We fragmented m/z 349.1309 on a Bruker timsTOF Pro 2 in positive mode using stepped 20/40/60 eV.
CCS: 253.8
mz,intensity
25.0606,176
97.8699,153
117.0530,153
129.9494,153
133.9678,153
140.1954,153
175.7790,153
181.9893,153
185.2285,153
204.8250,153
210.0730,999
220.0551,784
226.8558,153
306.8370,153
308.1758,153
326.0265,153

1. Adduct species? [M+H]+
2. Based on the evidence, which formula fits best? C16H20N4O3S
3. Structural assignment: CSc1nn(C)c(NC(=O)CCCOc2ccccc2)c1C(N)=O
4. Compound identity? 1-methyl-3-(methylsulfanyl)-5-(4-phenoxybutanamido)-1H-pyrazole-4-carboxamide
